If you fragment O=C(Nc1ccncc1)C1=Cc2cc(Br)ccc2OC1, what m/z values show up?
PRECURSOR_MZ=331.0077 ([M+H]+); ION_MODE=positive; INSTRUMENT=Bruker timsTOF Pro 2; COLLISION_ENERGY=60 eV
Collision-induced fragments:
114.047 | 100.0; 130.042 | 88.9; 208.960 | 85.3;
102.047 | 78.0; 121.040 | 58.9; 192.966 | 28.7;
96.045 | 13.4; 113.040 | 10.0
CCS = 176.4
